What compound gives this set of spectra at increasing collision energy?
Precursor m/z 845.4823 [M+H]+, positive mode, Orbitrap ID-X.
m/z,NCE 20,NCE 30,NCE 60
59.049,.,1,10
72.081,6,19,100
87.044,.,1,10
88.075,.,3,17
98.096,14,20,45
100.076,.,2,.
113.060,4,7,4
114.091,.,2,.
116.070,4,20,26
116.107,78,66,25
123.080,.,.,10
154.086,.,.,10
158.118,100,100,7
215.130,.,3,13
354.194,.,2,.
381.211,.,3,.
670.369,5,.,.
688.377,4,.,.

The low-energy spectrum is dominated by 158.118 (C8H16NO2+), the high-energy spectrum by 72.081 (C4H10N+).
Major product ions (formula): 215.130 C12H15N4+, 158.118 C8H16NO2+, 154.086 C8H12NO2+, 123.080 C8H11O+, 116.107 C6H14NO+, 116.070 C5H10NO2+, 98.096 C6H12N+, 88.075 C4H10NO+
State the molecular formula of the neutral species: C43H65FN6O10
Any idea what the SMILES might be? CCC1OC(=O)C(C)(F)C(=O)C(C)C(OC2OC(C)CC(N(C)C)C2O)C(C)(OC)CC(C)C(=O)C(C)C2N(CCCCn3cc(-c4cccc(N)c4)nn3)C(=O)OC12C
Common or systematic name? Solithromycin
